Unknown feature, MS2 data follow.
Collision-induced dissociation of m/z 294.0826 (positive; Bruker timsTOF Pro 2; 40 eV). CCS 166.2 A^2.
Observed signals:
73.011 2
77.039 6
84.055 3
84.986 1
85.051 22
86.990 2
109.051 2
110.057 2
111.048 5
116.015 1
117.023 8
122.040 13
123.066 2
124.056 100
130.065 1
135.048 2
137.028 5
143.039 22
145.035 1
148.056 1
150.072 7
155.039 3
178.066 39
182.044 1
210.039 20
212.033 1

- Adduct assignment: [M+H]+
- Neutral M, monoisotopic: 293.0747
- Parent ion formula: C12H13FN5OS+
- What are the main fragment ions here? 210.039 C10H9FNOS+, 178.066 C10H9FNO+, 143.039 C4H7N4S+, 124.056 C7H7FN+, 85.051 C2H5N4+
- Annotate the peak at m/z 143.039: C4H7N4S+
- The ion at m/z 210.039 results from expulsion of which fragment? C2H4N4
- Are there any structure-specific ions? 77.039 = phenyl
- What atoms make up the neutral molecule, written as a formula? C12H12FN5OS
- What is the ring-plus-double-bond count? 9
- What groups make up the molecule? lactam; thioether; benzene ring; aryl fluoride
- Structural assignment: Nc1nnc(SC2CCN(c3ccccc3F)C2=O)[nH]1
